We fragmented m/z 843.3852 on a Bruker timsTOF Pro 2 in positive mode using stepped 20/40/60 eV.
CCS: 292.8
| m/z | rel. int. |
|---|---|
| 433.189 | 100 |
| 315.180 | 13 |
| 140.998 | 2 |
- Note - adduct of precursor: [2M+Na]+
- What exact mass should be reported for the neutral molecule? 410.1988
- Elemental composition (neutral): C19H30N4O4S
- Tentative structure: Cc1cc(NC(=O)CN2CCCC3(CCOCC3)C2)n(C2CCS(=O)(=O)C2)n1
